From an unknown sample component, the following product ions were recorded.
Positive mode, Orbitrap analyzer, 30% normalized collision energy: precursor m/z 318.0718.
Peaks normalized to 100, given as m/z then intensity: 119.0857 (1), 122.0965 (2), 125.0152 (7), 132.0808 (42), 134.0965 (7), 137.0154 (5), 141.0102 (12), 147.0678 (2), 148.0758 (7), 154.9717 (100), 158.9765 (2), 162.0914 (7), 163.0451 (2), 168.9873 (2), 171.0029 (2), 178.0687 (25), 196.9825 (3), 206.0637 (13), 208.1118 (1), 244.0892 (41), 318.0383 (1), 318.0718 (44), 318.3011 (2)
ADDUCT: [M+H]+
NEUTRAL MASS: 317.0641
FORMULA: C17H16ClNOS
SMILES: Cc1cc(C)cc(N2C(=O)CSC2c2ccccc2Cl)c1
NAME: 2-(2-chlorophenyl)-3-(3,5-dimethylphenyl)-1,3-thiazolidin-4-one
